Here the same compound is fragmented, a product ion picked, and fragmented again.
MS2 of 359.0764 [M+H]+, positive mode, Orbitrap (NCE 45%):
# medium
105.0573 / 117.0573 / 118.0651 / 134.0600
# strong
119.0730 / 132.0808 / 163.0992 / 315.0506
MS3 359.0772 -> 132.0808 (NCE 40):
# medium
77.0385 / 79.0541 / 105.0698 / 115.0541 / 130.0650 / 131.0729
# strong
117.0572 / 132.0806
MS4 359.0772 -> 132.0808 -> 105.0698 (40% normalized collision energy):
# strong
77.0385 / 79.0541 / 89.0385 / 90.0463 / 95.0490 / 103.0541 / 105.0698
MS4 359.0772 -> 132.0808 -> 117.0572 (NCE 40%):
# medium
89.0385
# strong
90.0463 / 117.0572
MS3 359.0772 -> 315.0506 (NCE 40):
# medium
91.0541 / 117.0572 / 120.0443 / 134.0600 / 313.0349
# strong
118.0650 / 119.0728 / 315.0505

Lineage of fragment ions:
C16H15ClF3N2O2+ -(C7H5ClF3NO2)-> C9H10N+ -(CHN)-> C8H9+
C16H15ClF3N2O2+ -(C7H5ClF3NO2)-> C9H10N+ -(CH3)-> C8H7N+
C16H15ClF3N2O2+ -(C2H4O)-> C14H11ClF3N2O+
Molecular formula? C16H14ClF3N2O2
Which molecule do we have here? 4-(4-{[3-chloro-5-(trifluoromethyl)-2-pyridinyl]oxy}phenyl)morpholine
Which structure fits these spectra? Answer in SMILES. n1cc(C(F)(F)F)cc(Cl)c1Oc1ccc(N2CCOCC2)cc1
